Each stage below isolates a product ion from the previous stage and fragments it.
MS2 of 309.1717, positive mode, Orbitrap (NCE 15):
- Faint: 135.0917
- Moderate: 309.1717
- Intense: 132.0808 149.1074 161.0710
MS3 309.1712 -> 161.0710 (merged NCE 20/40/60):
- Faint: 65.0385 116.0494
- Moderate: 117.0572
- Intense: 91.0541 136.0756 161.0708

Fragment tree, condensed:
C18H21N4O+ -(C9H12N2)-> C9H9N2O+
Adduct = [M+H]+
Formula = C18H20N4O
Smiles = O=C(Nc1ccc2c(n1)CCC2)NC(c1ccccn1)C1CC1
